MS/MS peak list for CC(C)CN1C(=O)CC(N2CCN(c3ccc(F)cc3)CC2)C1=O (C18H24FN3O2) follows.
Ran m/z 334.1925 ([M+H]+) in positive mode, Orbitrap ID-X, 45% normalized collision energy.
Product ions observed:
98.0234, 65 = C4H4NO2+
98.0598, 65 = C5H8NO+
136.0556, 64 = C8H7FN+
138.0711, 999 = C8H9FN+
141.0656, 48 = C6H9N2O2+
154.0860, 81 = C8H12NO2+
178.0901, 166 = C10H11FN2+
180.1057, 153 = C10H13FN2+
181.1135, 306 = C10H14FN2+
197.1284, 101 = C10H17N2O2+
207.1293, 38 = C12H16FN2+
334.1928, 109 = C18H25FN3O2+
